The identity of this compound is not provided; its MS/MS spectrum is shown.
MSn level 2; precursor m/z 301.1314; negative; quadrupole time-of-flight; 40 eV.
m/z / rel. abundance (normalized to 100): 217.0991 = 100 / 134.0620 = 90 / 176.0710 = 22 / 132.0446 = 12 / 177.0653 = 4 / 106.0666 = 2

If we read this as [M-H]-, the neutral should be 301.1314 + 1.0073 = 302.1387 Da.
32 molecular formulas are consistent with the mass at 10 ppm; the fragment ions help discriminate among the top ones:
C15H18N4O3 +2.6 ppm, 98%
C9H19N8O2P +6.0 ppm, 100%
C10H16F2N8O -9.4 ppm, 100%
Equal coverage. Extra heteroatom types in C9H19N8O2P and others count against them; C15H18N4O3 stands (+2.6 ppm, RDBE 9).
Assigned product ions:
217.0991 C12H13N2O2-, loss of C3H4N2O
176.0710 C10H10NO2-, loss of C5H7N3O
134.0620 C8H8NO-, loss of C7H9N3O2
132.0446 C8H6NO-, loss of C7H11N3O2
Structure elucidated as Cc1noc(C(C)(C)NC(=O)c2cc3c([nH]c2=O)CCC3)n1; its formula is C15H18N4O3.
Isomeric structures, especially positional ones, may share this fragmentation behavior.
